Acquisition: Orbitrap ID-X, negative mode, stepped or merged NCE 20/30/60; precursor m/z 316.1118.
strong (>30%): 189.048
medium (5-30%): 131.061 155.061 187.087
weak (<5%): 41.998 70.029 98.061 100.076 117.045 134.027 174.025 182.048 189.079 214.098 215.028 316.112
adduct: [M-H]-
formula: C16H19N3O2S
groups: alcohol; urea; pyridine; pyrrolidine; thiophene
smiles: Cc1ccc(-c2ncccc2NC(=O)N2CCCC2CO)s1
